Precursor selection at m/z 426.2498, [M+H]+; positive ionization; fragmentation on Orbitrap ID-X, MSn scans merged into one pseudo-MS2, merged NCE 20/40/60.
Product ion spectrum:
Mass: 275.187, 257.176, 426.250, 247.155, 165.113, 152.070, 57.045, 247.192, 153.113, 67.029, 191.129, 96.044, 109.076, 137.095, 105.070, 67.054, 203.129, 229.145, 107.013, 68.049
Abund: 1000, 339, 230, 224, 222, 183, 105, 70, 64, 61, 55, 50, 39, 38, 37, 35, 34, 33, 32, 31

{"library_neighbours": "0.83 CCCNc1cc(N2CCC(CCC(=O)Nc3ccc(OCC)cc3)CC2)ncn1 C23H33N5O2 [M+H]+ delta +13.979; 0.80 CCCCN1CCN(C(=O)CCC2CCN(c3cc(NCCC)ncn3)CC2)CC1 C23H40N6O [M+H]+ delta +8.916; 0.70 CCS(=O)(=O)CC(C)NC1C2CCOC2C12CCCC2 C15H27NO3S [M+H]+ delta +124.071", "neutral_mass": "425.2427", "formula": "C23H31N5O3", "groups": "amide; benzene ring; piperidine; pyrimidine", "smiles": "N(CCC)c1cc(N2CCC(CCC(=O)Nc3ccc4c(c3)OCCO4)CC2)ncn1"}
